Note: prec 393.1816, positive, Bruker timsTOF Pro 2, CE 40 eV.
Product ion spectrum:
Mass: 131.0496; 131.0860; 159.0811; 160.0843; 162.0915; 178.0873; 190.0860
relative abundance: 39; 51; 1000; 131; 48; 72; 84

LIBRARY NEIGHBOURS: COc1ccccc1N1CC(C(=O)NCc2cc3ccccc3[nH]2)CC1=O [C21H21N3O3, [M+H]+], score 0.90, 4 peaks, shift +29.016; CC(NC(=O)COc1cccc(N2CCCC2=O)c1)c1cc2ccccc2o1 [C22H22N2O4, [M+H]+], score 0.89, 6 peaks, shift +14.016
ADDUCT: [M+H]+
CANDIDATE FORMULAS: C23H24N2O4 (+1.8 ppm), C12H24N8O7 (-6.3 ppm), C17H29ClN2O6 (+7.4 ppm); 110 CHNOPSFCl formulas within 10 ppm
FORMULA: C23H24N2O4
FRAGMENTS: 190.0860 C11H12NO2+; 178.0873 C10H12NO2+; 162.0915 C10H12NO+; 159.0811 C11H11O+; 131.0860 C10H11+; 131.0496 C9H7O+
SMILES: O(CC(=O)NC(C)c1oc2ccccc2c1C)c1ccc(N2CCCC2=O)cc1
NAME: N-[(1S)-1-(3-methyl-1-benzofuran-2-yl)ethyl]-2-[4-(2-oxopyrrolidin-1-yl)phenoxy]acetamide
